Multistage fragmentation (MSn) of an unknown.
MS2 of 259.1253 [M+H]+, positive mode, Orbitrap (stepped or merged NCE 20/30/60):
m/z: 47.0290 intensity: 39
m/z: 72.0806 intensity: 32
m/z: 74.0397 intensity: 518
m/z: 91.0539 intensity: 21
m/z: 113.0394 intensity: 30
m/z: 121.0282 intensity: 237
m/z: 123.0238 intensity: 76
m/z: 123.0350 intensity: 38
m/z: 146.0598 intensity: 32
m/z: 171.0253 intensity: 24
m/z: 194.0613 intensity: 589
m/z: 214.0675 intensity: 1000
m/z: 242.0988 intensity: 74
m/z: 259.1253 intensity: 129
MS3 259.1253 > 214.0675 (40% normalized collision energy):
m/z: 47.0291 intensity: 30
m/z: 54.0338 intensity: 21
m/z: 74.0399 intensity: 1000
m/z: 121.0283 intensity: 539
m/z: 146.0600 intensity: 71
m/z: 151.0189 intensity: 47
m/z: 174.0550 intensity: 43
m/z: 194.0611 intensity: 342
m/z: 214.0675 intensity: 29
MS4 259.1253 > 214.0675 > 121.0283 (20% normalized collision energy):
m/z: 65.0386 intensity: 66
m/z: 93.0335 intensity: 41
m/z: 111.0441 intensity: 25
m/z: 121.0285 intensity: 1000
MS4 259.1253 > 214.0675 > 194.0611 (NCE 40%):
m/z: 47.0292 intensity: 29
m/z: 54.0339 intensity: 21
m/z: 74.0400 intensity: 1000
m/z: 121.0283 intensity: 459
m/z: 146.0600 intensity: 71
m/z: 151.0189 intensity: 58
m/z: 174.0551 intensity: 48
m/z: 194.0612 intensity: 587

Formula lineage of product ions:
C12H17F2N2O2+ -(C2H7N)-> C10H10F2NO2+ -(C3H5F2N)-> C7H5O2+
C12H17F2N2O2+ -(C2H7N)-> C10H10F2NO2+ -(FH)-> C10H9FNO2+
- Based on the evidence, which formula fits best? C12H16F2N2O2
- SMILES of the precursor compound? CCNCCNC(=O)c1ccccc1OC(F)F
